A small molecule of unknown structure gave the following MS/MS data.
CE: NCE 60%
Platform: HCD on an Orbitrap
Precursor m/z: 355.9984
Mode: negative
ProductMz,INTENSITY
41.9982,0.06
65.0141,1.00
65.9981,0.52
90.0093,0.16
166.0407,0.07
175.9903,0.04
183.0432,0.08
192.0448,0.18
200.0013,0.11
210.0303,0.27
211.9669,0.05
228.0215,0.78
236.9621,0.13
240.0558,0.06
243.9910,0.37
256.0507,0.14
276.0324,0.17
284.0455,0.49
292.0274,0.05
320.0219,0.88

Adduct [M-H]- -> M = 355.9984 + 1.0073 = 357.0057 Da
Tolerance 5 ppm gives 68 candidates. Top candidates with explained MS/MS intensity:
C7H8F5N3O6S +0.8 ppm, 65%
C15H5ClFN5O3 -2.3 ppm, 66%
C9H13Cl2N5O4S -2.4 ppm, 77%
C17H9Cl2N3O2 -4.2 ppm, 91%
C17H9Cl2N3O2 accounts for the largest share of fragment intensity and is selected (-4.2 ppm, RDBE 14).
Working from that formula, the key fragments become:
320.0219 C17H7ClN3O2-, loss of hydrogen chloride (ClH)
284.0455 C17H6N3O2-, loss of Cl2H2
276.0324 C16H7ClN3-, loss of CHClO2
256.0507 C16H6N3O-, loss of CH2Cl2O
210.0303 C11H4N3O2-, loss of C6H4Cl2
183.0432 C10H5N3O-, loss of C7H3Cl2O
65.9981 C3NO-, loss of C14H8Cl2N2O
Likely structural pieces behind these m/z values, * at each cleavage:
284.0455 *c1ccc(C(O)=C(C#N)c2nc3ccccc3c(=O)[nH]2)c(*)c1
210.0303 *C(O)=C(C#N)c1nc2ccccc2c(=O)[nH]1
65.9981 *C(O)=C(*)C#N
Matched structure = Ciliobrevin A, C17H9Cl2N3O2, N#CC(=C(O)c1ccc(Cl)cc1Cl)c1nc2ccccc2c(=O)[nH]1
